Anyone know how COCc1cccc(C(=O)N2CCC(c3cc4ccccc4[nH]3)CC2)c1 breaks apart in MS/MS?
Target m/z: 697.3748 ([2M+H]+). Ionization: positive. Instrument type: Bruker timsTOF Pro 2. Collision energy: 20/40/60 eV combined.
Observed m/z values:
strong (>30%): 149.061 349.192
medium (5-30%): 317.166
weak (<5%): 82.066 121.065 234.091 262.122
CCS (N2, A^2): 267.7
